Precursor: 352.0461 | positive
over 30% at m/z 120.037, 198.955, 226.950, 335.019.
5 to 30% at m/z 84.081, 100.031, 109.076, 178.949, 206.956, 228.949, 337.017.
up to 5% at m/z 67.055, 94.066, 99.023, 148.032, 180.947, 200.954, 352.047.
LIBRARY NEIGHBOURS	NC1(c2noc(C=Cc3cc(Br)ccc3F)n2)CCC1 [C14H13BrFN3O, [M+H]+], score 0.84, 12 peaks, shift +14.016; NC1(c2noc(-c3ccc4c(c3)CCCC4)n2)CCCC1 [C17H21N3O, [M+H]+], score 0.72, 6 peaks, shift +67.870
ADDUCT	[M+H]+
FORMULA	C15H15BrFN3O
PRECURSOR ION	C15H16BrFN3O+
FRAGMENTS	335.019 C15H13BrFN2O+; 198.955 C8H5BrF+; 178.949 C8H4Br+; 120.037 C8H5F+; 109.076 C6H9N2+; 84.081 C5H10N+; 67.055 C5H7+
RDBE	9
SMILES	c1cc(F)c(C=Cc2nc(C3(N)CCCC3)no2)cc1Br
INSTRUMENT	Bruker timsTOF Pro 2
COLLISION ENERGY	20/40/60 eV combined
CCS	186.1
